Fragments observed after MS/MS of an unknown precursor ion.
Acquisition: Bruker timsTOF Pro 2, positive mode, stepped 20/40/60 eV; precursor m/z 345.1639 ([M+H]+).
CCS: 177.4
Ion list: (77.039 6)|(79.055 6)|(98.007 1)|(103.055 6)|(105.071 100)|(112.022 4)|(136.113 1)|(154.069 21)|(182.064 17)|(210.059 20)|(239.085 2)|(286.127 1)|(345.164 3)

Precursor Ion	C19H25N2O2S+
Fragments	210.059 C10H12NO2S+, 154.069 C8H12NS+, 105.071 C8H9+
Formula	C19H24N2O2S
Rdbe	9
Groups	amide, benzene ring, thiazole
Name	N-methyl-2-(6-methyl-2-oxo-2,3,4,5,6,7-hexahydro-1,3-benzothiazol-3-yl)-N-[(2-methylphenyl)methyl]acetamide
Smiles	Cc1ccccc1CN(C)C(=O)Cn1c2c(sc1=O)CC(C)CC2
